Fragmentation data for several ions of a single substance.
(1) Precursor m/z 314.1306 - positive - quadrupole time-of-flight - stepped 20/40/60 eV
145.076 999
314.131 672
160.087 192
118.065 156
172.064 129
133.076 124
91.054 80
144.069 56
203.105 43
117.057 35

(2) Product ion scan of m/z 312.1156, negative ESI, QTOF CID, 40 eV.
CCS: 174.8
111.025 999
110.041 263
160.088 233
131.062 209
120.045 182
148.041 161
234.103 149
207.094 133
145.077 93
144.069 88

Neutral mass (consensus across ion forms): 313.1233 from 314.1306 as [M+H]+, 313.1229 from 312.1156 as [M-H]-
Empirical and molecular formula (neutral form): C17H16FN3O2. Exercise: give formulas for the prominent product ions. from the [M+H]+ precursor, 172.064 C10H8N2O+; 160.087 C9H10N3+; 145.076 C9H9N2+; 133.076 C8H9N2+; 118.065 C8H8N+. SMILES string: Cc1ccc2[nH]c(CNC(=O)COc3ccccc3F)nc2c1. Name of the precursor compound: 2-(2-fluorophenoxy)-N-[(5-methyl-1H-1,3-benzodiazol-2-yl)methyl]acetamide.
